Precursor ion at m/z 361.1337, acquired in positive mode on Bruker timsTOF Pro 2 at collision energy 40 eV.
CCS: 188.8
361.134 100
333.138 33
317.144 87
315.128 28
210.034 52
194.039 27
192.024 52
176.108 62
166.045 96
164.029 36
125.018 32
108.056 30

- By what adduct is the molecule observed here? [M+H]+
- Possible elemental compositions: C17H20N4O3S (+2.3 ppm), C12H21ClN8OS (+4.6 ppm), C14H26F2O4S2 (+6.6 ppm), C17H23ClF2N2S (+7.1 ppm), C13H16N10OS (+9.7 ppm); 97 CHNOPSFCl formulas within 10 ppm
- Which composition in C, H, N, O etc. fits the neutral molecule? C17H20N4O3S
- Fragment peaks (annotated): 333.138 C16H21N4O2S+, 317.144 C16H21N4OS+, 192.024 C8H6N3OS+, 166.045 C7H8N3S+, 164.029 C7H6N3S+
- Groups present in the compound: carboxylic acid; amide; pyrrolidine; pyrazole; thiazole
- Compound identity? 1-[2-(1-methyl-1H-pyrazol-4-yl)-1,3-thiazole-5-carbonyl]-octahydro-1H-indole-2-carboxylic acid
- Structural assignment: Cn1cc(-c2ncc(C(=O)N3C(C(=O)O)CC4CCCCC43)s2)cn1
